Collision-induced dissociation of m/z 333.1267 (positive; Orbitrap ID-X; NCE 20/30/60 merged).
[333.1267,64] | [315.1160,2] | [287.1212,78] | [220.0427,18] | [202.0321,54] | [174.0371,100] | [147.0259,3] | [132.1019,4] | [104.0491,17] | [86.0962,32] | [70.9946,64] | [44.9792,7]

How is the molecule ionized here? [M+H]+. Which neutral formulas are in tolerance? C17H20N2O3S (-0.1 ppm), C10H20N8OS2 (-2.2 ppm), C18H13FN6 (+2.6 ppm), C12H20F4N2O2S (+3.8 ppm), C12H15F3N6O2 (-4.3 ppm); 36 CHNOPSFCl formulas within 5 ppm. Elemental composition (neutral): C17H20N2O3S. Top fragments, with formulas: 287.1212 C16H19N2OS+, 220.0427 C11H10NO2S+, 202.0321 C11H8NOS+, 174.0371 C10H8NS+, 132.1019 C6H14NO2+, 86.0962 C5H12N+. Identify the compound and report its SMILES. CC(C)CC(NC(=O)Cc1csc(-c2ccccc2)n1)C(=O)O.
